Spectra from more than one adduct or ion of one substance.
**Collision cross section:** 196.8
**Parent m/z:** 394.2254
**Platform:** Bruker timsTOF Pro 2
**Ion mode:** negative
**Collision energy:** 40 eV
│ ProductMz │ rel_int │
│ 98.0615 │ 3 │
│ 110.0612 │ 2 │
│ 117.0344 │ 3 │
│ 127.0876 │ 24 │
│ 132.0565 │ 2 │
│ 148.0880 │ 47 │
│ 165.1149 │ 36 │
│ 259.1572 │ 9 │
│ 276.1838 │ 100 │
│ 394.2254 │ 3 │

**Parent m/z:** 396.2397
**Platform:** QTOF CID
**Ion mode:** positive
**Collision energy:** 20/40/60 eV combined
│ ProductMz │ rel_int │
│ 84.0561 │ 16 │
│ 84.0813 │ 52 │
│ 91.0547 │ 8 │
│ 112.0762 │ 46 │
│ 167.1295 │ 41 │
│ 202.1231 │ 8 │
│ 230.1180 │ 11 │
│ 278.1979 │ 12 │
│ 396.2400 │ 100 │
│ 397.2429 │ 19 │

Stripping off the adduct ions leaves 395.2327 from 394.2254 as [M-H]-, 395.2324 from 396.2397 as [M+H]+.
FORMULA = C22H29N5O2
FRAGMENTS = from the [M-H]- precursor, 276.1838 C14H22N5O-, 259.1572 C14H19N4O-, 165.1149 C8H13N4-, 148.0880 C8H10N3-, 127.0876 C6H11N2O-
SMILES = n1c(C2CCCCN2C(=O)C2CCCN(C(=O)Cc3ccccc3)C2)n[nH]c1C
NAME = 1-{3-[2-(5-methyl-1H-1,2,4-triazol-3-yl)piperidine-1-carbonyl]piperidin-1-yl}-2-phenylethan-1-one
